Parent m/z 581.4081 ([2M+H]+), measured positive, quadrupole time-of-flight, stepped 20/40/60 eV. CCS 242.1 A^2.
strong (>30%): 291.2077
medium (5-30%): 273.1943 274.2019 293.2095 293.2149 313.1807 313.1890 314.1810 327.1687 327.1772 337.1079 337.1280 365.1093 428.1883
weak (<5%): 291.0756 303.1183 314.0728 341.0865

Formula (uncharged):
C17H26N2O2
Detected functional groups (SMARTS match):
alcohol; urea; benzene ring
Compound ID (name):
3-[(3-hydroxycyclopentyl)methyl]-1-[2-(3-methylphenyl)propyl]urea
Annotated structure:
c1ccc(C)cc1C(C)CNC(=O)NCC1CCC(O)C1
